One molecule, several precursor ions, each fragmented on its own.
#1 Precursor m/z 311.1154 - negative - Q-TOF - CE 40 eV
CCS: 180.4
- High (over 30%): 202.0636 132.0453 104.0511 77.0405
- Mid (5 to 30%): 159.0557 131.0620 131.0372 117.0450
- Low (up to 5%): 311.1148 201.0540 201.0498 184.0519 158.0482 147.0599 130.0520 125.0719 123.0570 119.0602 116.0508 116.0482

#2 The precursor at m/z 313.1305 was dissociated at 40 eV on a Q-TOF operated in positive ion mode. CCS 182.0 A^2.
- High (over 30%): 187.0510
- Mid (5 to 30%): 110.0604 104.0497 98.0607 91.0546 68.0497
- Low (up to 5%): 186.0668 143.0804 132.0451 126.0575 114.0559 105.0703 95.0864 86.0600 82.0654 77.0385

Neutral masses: 312.1227 from 311.1154 as [M-H]-, 312.1232 from 313.1305 as [M+H]+.
{"formula": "C16H16N4O3", "fragments": "from the [M-H]- precursor, 202.0636 C10H8N3O2-; 159.0557 C9H7N2O-; 131.0620 C8H7N2-; 123.0570 C6H7N2O-; 77.0405 C6H5-", "smiles": "Cc1noc(C)c1CNC(=O)c1nn(-c2ccccc2)cc1O", "name": "N-[(3,5-dimethyl-1,2-oxazol-4-yl)methyl]-4-hydroxy-1-phenyl-1H-pyrazole-3-carboxamide"}
